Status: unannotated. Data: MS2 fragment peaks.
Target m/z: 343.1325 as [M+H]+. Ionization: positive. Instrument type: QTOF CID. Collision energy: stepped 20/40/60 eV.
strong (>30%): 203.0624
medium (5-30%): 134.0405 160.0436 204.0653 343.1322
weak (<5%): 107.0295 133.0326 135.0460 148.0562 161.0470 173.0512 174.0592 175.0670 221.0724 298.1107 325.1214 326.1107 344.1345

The [M+H]+ assignment implies a neutral mass of 343.1325 - 1.0073 = 342.1252 Da.
74 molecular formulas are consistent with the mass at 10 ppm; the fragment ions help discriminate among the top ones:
C13H16F2N6O3 +0.1 ppm, 93%
C14H20FN4O3P -1.4 ppm, 93%
C8H17ClF2N10O +2.6 ppm, 91%
C16H15FN6O2 +3.4 ppm, 96%
Of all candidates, C16H15FN6O2 explains the product ions best (+3.4 ppm, RDBE 12).
Observed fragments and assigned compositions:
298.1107 C15H13FN5O+, loss of formamide (or NH3 + CO) (CH3NO)
203.0624 C11H8FN2O+, loss of C5H8N4O
160.0436 C9H5FN2+, loss of C7H11N4O2
Parts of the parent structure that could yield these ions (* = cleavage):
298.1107 *Cn1cc(NC(=O)c2cc(C)n(-c3ccc(F)cc3)n2)cn1
203.0624 *C(=O)c1cc(C)n(-c2ccc(F)cc2)n1
160.0436 *c1cc(*)n(-c2ccc(F)cc2)n1
The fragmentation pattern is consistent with Cc1cc(C(=O)Nc2cnn(CC(N)=O)c2)nn1-c1ccc(F)cc1, formula C16H15FN6O2.
